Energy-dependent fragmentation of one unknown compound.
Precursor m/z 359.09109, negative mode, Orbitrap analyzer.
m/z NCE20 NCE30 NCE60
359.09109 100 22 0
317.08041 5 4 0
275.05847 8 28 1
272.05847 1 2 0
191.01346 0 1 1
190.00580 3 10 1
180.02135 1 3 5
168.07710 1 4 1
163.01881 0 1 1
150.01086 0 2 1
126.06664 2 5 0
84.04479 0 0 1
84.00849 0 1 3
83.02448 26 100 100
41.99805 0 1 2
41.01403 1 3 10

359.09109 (C17H16ClN4O3-) is most intense at low collision energy but is overtaken by 83.02448 (C3H3N2O-) at high collision energy.
What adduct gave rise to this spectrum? [M-H]-. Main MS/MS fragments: 275.05847 C14H12ClN2O2-; 83.02448 C3H3N2O-. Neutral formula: C17H17ClN4O3. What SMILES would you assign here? Cc1nc(C2CN(C(=O)Cc3c[nH]c4ccc(Cl)cc34)CCO2)no1.
